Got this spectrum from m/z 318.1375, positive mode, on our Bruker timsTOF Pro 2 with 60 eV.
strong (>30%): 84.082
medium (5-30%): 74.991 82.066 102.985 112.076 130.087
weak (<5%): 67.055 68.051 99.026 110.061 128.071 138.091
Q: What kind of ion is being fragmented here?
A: [M+H]+
Q: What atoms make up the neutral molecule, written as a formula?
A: C14H23NO5S
Q: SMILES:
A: CC1(C(=O)O)CCN(C(=O)CCS(=O)(=O)C2CCCC2)C1
